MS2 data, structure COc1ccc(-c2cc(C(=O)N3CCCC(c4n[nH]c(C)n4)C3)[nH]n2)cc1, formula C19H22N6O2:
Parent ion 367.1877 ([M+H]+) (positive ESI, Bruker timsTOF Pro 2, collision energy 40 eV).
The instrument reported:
strong (>30%): 167.130 201.067
medium (5-30%): 138.103 146.060 150.103
weak (<5%): 136.087 165.114 173.071
